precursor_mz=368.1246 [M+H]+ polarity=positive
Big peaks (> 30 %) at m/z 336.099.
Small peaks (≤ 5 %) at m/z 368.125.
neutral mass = 367.1168
formula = C19H17N3O5
precursor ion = C19H18N3O5+
fragments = 336.099 C18H14N3O4+
smiles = c1(NC(=O)c2cnc3ccccc3n2)cc(OC)c(OC)cc1C(=O)OC
name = methyl 4,5-dimethoxy-2-(quinoxaline-2-amido)benzoate
instrument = Bruker timsTOF Pro 2
collision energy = 20 eV
ccs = 189.3
